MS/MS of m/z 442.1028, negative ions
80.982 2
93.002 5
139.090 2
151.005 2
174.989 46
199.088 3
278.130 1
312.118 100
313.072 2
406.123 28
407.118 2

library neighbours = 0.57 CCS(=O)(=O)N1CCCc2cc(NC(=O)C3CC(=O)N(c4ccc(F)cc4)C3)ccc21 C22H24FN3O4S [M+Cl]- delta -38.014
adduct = [M+Cl]-
candidate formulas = C19H25N3O3S2 (-0.8 ppm), C18H21N3O8 (+1.3 ppm), C18H22ClN5O4 (-6.5 ppm), C15H22F5NO6 (-8.2 ppm); 153 CHNOPSFCl formulas within 10 ppm
formula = C19H25N3O3S2
fragments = 406.123 C19H24N3O3S2-; 312.118 C17H18N3OS-; 174.989 C6H7O2S2-; 93.002 C2H5O2S-
groups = amide; sulfone; tertiary amine; pyridine; piperidine; thiophene
smiles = CCS(=O)(=O)c1ccc(CNC(=O)C2CCCCN2Cc2ccncc2)s1
name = N-{[5-(ethanesulfonyl)thiophen-2-yl]methyl}-1-[(pyridin-4-yl)methyl]piperidine-2-carboxamide
instrument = Bruker timsTOF Pro 2
collision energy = 40 eV
ccs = 201.0
